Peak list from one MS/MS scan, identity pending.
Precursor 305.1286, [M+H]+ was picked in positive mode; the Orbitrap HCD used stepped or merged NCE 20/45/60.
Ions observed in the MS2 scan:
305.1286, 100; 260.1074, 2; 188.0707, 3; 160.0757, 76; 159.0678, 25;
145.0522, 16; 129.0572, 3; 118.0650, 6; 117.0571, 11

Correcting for [M+H]+, the parent compound comes out at 305.1286 - 1.0073 = 304.1213 Da.
Candidates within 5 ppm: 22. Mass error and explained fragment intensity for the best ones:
C10H18FN6O2P +0.1 ppm, 100%
C19H16N2O2 +0.5 ppm, 100%
C9H14F2N8O2 +1.8 ppm, 99%
C16H17FN2O3 -3.3 ppm, 100%
Parsimony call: C19H16N2O2 (+0.5 ppm, RDBE 13) beats C16H17FN2O3, which covers the fragments equally but needs more heteroatom kinds.
Fragment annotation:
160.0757 C10H10NO+, loss of C9H7NO
159.0678 C10H9NO+, loss of C9H8NO
145.0522 C9H7NO+, loss of C10H10NO
118.0650 C8H8N+, loss of C11H9NO2
117.0571 C8H7N+, loss of C11H10NO2
Record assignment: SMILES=C1c2ccccc2CN1C(=O)c1ccnc2ccc(OC)cc12; formula=C19H16N2O2
